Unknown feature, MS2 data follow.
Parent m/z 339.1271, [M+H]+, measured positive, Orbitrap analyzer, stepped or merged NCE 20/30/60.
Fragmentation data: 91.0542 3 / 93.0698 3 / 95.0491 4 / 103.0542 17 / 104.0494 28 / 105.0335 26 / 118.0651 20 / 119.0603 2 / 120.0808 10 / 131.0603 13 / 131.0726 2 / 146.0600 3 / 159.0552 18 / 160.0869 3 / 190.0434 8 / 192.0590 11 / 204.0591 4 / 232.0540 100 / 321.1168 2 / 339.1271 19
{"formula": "C18H18N4OS", "groups": "amide, thioether, benzene ring", "smiles": "Cc1ccc(NC(=O)CSc2nnc(-c3ccccc3)n2C)cc1"}
